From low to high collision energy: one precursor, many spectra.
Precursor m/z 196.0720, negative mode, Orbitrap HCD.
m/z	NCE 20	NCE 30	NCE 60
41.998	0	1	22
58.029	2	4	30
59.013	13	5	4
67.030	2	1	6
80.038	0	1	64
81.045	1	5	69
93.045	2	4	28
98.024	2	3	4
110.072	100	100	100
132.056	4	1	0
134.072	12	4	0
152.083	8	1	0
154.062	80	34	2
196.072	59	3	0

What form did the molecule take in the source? [M-H]-
Give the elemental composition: C8H11N3O3
Natural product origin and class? Amino acids and Peptides / Small peptides / Dipeptides
What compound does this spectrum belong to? N-Acetyl-L-histidine
2D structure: CC(=O)NC(Cc1cnc[nH]1)C(=O)O
